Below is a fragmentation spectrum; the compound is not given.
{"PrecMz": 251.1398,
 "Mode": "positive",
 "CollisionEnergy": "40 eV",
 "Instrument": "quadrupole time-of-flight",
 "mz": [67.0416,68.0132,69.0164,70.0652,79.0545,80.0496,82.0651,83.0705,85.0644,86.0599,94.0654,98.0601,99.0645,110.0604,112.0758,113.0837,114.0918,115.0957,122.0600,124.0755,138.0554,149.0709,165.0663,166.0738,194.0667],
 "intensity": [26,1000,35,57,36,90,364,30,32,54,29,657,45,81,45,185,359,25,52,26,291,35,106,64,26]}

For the [M+H]+ case the neutral comes to 251.1398 - 1.0073 = 250.1325 Da.
Candidates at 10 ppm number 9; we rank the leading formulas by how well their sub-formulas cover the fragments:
C13H18N2O3 +3.1 ppm, 96%
C7H19N6O2P +7.2 ppm, 87%
C8H19ClN6O +6.5 ppm, 60%
Scoring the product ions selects C13H18N2O3 (mass error +3.1 ppm, RDBE 6).
Product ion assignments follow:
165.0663 C8H9N2O2+, loss of C5H10O
138.0554 C7H8NO2+, loss of C6H11NO
98.0601 C5H8NO+, loss of C8H11NO2
82.0651 C5H8N+, loss of C8H11NO3
68.0132 C3H2NO+, loss of C10H17NO2
Observed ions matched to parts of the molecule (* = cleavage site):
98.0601 *C(=O)CN(C)CC
68.0132 *C(=O)CN(*)C
Note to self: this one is CCN(C)CC(=O)Nc1ccc2c(c1)OCCO2, C13H18N2O3.
